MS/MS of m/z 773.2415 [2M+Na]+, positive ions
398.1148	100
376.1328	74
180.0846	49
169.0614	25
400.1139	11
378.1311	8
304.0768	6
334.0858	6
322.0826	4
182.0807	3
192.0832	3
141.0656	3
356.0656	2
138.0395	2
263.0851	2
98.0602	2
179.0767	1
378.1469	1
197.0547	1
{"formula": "C18H21N3O4S", "smiles": "CC1CCN(C(=O)CN2C(=O)C(=O)N(C(C)C)C2=O)c2ccccc2S1", "instrument": "Bruker timsTOF Pro 2", "collision_energy": "60 eV", "ccs": "263.0"}
